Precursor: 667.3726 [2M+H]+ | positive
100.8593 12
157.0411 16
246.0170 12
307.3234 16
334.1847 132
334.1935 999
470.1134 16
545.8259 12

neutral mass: 333.1841
formula: C21H23N3O
smiles: Cc1ccc(C)c(C(=O)N2CCN(Cc3ccc(C#N)cc3)CC2)c1
instrument: Bruker timsTOF Pro 2
collision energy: 20 eV
ccs: 283.1
